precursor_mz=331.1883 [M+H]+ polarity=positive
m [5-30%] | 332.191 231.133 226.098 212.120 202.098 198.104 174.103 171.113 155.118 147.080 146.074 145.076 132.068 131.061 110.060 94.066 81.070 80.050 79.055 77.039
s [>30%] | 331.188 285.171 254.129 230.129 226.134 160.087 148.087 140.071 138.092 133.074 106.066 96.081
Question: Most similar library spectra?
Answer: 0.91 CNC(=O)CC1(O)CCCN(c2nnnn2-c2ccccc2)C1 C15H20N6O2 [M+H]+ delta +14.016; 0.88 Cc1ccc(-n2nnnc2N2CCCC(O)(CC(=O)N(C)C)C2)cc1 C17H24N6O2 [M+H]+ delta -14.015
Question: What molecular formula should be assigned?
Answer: C16H22N6O2
Question: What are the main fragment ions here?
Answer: 171.113 C8H15N2O2+, 155.118 C8H15N2O+, 140.071 C7H10NO2+, 138.092 C8H12NO+, 106.066 C7H8N+, 96.081 C6H10N+, 79.055 C6H7+, 77.039 C6H5+
Question: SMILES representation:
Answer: CNC(=O)CC1(O)CCCN(c2nnnn2-c2ccc(C)cc2)C1
Question: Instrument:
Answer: Bruker timsTOF Pro 2
Question: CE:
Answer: 20/40/60 eV combined
Question: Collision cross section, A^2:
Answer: 177.2
